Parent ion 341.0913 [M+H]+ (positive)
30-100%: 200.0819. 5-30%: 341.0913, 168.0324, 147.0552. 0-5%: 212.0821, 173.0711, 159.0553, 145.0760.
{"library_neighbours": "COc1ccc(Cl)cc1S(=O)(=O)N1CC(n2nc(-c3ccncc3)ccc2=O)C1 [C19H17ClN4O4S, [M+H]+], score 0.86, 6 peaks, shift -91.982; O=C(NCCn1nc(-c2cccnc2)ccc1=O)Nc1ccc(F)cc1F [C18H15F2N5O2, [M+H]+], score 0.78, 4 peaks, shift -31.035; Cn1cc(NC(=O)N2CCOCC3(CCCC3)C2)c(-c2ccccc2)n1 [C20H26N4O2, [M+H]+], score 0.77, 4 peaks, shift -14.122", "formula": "C16H13ClN6O", "precursor_ion": "C16H14ClN6O+", "fragments": "200.0819 C11H10N3O+; 168.0324 C7H7ClN3+", "smiles": "O=c1ccc(-c2ccncc2)nn1C1CN(c2ncc(Cl)cn2)C1", "instrument": "Orbitrap ID-X", "collision_energy": "NCE 30%"}
